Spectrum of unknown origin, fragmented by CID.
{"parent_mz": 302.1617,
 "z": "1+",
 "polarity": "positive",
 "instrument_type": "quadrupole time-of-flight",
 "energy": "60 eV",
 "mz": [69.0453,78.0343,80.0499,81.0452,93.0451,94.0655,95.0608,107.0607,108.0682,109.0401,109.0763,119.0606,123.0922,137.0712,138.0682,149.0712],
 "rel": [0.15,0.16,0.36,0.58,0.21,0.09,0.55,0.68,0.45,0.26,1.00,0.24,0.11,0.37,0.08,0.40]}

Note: [M+H]+ assumed; M = 302.1617 - 1.0073 = 301.1544 Da.
Formula: C15H19N5O2, +1.8 ppm, RDBE 9 (one of 23 candidates at 10 ppm).
Can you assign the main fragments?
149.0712 C8H9N2O+, loss of C7H11N3O
137.0712 C7H9N2O+, loss of C8H11N3O
119.0606 C7H7N2+, loss of C8H13N3O2
109.0763 C6H9N2+, loss of C9H11N3O2
109.0401 C5H5N2O+, loss of C10H15N3O
108.0682 C6H8N2+, loss of C9H12N3O2
107.0607 C6H7N2+, loss of C9H13N3O2
95.0608 C5H7N2+, loss of C10H13N3O2
81.0452 C4H5N2+, loss of C11H15N3O2
Which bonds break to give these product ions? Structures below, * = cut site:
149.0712 *C(=O)c1cc(C2CC2)n(C)n1
137.0712 *C1(c2ncc[nH]2)CCOC1
119.0606 *c1cc(C2CC2)n(C)n1
109.0763 *c1cc(C2CC2)n(*)n1
Correct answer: Cn1nc(C(=O)NC2(c3ncc[nH]3)CCOC2)cc1C1CC1 with formula C15H19N5O2
